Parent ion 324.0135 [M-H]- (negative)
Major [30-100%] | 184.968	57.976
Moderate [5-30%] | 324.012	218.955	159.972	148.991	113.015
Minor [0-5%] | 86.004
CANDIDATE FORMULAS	C14H13Cl2N3S (+0.2 ppm), C15H10F3NS2 (+0.3 ppm), C13H7N7S2 (+1.0 ppm), C11H9FN5O2PS (+2.8 ppm); 45 CHNOPSFCl formulas within 5 ppm
FORMULA	C14H13Cl2N3S
FRAGMENTS	218.955 C7H5Cl2N2S-; 159.972 C6H4Cl2N-; 57.976 CNS-
SMILES	S=C(NCCc1ccccn1)Nc1ccc(Cl)c(Cl)c1
INSTRUMENT	Orbitrap ID-X, MSn scans merged into one pseudo-MS2
COLLISION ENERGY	stepped or merged NCE 15/20/30/40/60
